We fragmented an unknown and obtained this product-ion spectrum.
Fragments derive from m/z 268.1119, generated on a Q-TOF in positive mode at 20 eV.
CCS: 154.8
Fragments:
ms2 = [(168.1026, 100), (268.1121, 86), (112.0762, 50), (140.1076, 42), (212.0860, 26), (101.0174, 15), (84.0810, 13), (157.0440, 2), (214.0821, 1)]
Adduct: [M+H]+
Neutral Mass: 267.1041
Precursor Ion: C12H18N3O2S+
Fragments: 168.1026 C9H14NO2+; 140.1076 C8H14NO+; 112.0762 C6H10NO+
Diagnostic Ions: 84.0810 = tetrahydropyridinium (piperidine type)
Formula: C12H17N3O2S
Rdbe: 6
Groups: amide, piperidine, thiazole
Smiles: CCC(=O)N1CCCC(C(=O)Nc2nccs2)C1
